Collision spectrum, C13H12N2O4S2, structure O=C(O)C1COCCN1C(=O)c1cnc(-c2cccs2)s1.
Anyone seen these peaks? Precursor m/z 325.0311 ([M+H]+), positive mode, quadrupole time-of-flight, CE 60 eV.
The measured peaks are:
**FAINT (up to 5%)** 110.061	148.022	134.006	97.011	115.054	211.985
**MODERATE (5 to 30%)** 166.985	139.975	136.022	84.045 [C4H6NO+]	86.060 [C4H8NO+]	130.051 [C5H8NO3+]	124.022	122.006	195.991 [C8H6NOS2+]
**INTENSE (over 30%)** 126.967	167.994 [C7H6NS2+]	110.007	165.979 [C7H4NS2+]
CCS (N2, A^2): 173.0
